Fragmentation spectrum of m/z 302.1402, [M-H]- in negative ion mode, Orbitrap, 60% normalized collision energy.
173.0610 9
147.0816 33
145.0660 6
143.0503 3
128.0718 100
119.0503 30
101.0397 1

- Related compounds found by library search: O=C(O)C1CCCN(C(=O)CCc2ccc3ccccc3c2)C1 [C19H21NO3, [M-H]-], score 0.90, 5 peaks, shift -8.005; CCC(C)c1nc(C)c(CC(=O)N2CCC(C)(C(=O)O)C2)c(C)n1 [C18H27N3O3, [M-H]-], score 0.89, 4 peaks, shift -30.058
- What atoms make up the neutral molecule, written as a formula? C17H21NO4
- Molecular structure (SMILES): c1ccc(O)c2c1C(C(=O)N1CCCC(C(=O)O)C1)CCC2
